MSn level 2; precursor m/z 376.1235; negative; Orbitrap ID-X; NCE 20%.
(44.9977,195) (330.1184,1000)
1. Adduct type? [M+HCOO]-
2. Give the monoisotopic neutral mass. 331.1256
3. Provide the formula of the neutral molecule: C13H16F3N5O2
4. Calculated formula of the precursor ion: C14H17F3N5O4-
5. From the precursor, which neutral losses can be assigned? CH2O2 (formic acid from the adduct) to 330.1184
6. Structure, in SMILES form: COC(C(=O)NCc1cc(C(F)(F)F)nn1C)c1cnn(C)c1
